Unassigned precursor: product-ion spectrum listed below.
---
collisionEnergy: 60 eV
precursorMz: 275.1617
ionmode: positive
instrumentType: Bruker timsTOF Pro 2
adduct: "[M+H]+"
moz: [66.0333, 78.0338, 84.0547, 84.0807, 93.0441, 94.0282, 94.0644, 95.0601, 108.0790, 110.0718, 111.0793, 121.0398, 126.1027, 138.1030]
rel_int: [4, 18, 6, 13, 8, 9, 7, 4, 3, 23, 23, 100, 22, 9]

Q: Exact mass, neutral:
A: 274.1542
Q: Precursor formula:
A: C13H19N6O+
Q: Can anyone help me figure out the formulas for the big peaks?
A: 126.1027 C6H12N3+; 121.0398 C6H5N2O+; 110.0718 C5H8N3+
Q: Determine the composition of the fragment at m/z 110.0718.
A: C5H8N3+
Q: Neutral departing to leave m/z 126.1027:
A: C7H7N3O
Q: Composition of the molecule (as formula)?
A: C13H18N6O
Q: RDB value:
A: 8
Q: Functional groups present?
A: urea; pyridine
Q: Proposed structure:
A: CC(C)c1nnc(CNC(=O)Nc2cccnc2)n1C
